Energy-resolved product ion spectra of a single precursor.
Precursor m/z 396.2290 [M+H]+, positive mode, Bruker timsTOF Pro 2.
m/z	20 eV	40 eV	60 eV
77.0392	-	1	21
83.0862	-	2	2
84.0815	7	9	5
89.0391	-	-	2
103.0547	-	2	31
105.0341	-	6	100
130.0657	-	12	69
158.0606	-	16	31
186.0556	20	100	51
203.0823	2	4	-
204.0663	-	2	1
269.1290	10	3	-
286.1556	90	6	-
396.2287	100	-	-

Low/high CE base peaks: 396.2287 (C23H30N3O3+) / 105.0341 (C7H5O+).
Question: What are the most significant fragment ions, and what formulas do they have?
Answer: 286.1556 C16H20N3O2+, 269.1290 C16H17N2O2+, 186.0556 C11H8NO2+, 158.0606 C10H8NO+, 130.0657 C9H8N+, 105.0341 C7H5O+, 77.0392 C6H5+
Question: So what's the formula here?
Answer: C23H29N3O3
Question: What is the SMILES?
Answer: Cc1nc(C(=O)N2CCC(NC(=O)CC3CCCC3)CC2)c(-c2ccccc2)o1
